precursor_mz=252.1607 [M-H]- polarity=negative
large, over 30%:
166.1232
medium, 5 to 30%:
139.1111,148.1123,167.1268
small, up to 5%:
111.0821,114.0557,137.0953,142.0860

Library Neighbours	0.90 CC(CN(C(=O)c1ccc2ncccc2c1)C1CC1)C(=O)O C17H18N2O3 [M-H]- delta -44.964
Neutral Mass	253.1678
Formula	C14H23NO3
Precursor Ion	C14H22NO3-
Name	3-(1-cyclohexyl-N-cyclopropylformamido)-2-methylpropanoic acid
Smiles	CC(CN(C(=O)C1CCCCC1)C1CC1)C(=O)O
Instrument	Bruker timsTOF Pro 2
Collision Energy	40 eV
Ccs	165.2
